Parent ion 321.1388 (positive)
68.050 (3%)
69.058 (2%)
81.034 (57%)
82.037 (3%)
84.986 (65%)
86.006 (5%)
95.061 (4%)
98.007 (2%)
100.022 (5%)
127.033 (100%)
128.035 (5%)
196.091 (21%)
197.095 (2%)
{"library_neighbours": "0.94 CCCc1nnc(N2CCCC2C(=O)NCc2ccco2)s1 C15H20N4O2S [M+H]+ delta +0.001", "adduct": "[M+H]+", "neutral_mass": "320.1307", "formula": "C15H20N4O2S", "fragments": "127.033 C5H7N2S+, 84.986 C2HN2S+, 81.034 C5H5O+", "smiles": "CC(C)c1nnc(N2CCCC2C(=O)NCc2ccco2)s1", "instrument": "Bruker timsTOF Pro 2", "collision_energy": "60 eV", "ccs": "177.3"}
